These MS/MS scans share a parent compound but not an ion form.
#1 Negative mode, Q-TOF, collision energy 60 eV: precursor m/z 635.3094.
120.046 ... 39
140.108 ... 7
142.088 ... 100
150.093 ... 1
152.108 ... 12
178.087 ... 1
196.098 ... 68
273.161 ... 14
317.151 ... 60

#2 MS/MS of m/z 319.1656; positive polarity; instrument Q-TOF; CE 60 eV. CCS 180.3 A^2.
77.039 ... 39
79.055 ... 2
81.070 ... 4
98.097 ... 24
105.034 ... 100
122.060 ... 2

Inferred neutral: 318.1583 from 635.3094 as [2M-H]-; 318.1583 from 319.1656 as [M+H]+
Best-fit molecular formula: C17H22N2O4. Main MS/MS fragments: from the [2M-H]- precursor, 317.151 C17H21N2O4-; 273.161 C16H21N2O2-; 196.098 C10H14NO3-; 142.088 C7H12NO2-; 120.046 C7H6NO-. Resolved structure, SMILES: O=C(CCNC(=O)c1ccccc1)NC1(C(=O)O)CCCCC1.
